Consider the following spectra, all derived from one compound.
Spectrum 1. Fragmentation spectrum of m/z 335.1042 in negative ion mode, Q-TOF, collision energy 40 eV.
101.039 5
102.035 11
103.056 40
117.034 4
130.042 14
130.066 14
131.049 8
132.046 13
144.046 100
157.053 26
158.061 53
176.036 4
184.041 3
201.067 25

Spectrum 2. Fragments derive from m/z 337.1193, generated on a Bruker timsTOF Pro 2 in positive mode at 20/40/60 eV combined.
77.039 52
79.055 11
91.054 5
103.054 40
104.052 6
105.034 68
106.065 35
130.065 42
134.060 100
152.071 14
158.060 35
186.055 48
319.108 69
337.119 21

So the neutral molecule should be 336.1115 from 335.1042 as [M-H]-, 336.1120 from 337.1193 as [M+H]+.
Give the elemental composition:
C19H16N2O4
Note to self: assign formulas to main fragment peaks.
from the [M+H]+ precursor, 319.108 C19H15N2O3+; 186.055 C11H8NO2+; 134.060 C8H8NO+; 105.034 C7H5O+; 77.039 C6H5+
Identify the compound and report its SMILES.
Cc1c(NC(=O)Cc2cc(-c3ccccc3)on2)cccc1C(=O)O
